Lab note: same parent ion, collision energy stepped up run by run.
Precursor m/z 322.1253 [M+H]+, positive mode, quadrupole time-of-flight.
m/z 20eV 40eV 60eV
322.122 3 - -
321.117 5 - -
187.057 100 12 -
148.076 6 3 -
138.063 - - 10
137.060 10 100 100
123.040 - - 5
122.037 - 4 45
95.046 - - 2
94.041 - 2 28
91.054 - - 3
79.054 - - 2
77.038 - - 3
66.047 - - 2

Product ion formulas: 187.057 C9H9F2O2+, 122.037 C7H6O2+, 94.041 C6H6O+
Deduce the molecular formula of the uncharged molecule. C17H17F2NO3
SMILES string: c1cc(CN2CCOc3ccccc32)cc(OC)c1OC(F)F
